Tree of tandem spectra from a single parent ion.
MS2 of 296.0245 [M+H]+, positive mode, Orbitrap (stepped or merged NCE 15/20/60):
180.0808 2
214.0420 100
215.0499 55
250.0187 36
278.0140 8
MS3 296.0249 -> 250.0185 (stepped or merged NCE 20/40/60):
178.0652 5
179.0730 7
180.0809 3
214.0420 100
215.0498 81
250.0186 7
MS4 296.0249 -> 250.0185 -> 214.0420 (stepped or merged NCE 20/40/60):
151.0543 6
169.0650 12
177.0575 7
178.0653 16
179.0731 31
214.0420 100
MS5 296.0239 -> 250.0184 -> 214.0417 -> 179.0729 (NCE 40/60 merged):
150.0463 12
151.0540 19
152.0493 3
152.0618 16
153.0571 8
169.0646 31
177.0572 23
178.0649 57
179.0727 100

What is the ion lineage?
C14H12Cl2NO2+ -(CH2O2)-> C13H10Cl2N+ -(ClH)-> C13H9ClN+ -(Cl)-> C13H9N+
formula	C14H11Cl2NO2
class	Benzene and substituted derivatives / Halobenzenes
smiles	O=C(O)Cc1ccccc1Nc1c(Cl)cccc1Cl
name	diclofenac
